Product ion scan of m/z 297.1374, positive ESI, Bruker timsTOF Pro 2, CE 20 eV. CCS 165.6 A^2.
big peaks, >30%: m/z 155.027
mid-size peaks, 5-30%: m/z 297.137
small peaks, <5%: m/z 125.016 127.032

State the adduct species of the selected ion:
[M+H]+
Best-fit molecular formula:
C15H21ClN2O2
Determine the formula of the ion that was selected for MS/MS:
C15H22ClN2O2+
Major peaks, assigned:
155.027 C8H8ClO+; 125.016 C7H6Cl+
Best-matching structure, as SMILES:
COc1cccc(Cl)c1CNC1CCN(C(C)=O)CC1
